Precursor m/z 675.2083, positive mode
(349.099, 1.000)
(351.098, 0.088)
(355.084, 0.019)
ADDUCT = [2M+Na]+
NEUTRAL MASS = 326.1089
FORMULA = C18H18N2O2S
INSTRUMENT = Bruker timsTOF Pro 2
COLLISION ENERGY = 40 eV
CCS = 243.7
